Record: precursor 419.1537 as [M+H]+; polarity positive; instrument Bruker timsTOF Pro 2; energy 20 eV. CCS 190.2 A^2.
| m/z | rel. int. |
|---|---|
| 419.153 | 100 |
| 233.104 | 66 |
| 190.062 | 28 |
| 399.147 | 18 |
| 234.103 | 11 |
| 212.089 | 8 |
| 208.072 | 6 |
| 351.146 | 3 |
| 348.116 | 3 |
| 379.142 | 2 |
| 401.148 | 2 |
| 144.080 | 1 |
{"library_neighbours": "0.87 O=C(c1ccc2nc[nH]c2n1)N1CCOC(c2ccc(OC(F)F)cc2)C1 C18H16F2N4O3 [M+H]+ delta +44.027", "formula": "C20H20F2N4O4", "precursor_ion": "C20H21F2N4O4+", "fragments": "399.147 C20H20FN4O4+; 233.104 C11H13N4O2+; 212.089 C11H12F2NO+; 190.062 C9H8N3O2+", "rdbe": "12", "name": "2-[3-(difluoromethoxy)phenyl]-4-[5-methyl-2-(1-methyl-1H-pyrazol-4-yl)-1,3-oxazole-4-carbonyl]morpholine", "smiles": "Cc1oc(-c2cnn(C)c2)nc1C(=O)N1CCOC(c2cccc(OC(F)F)c2)C1"}
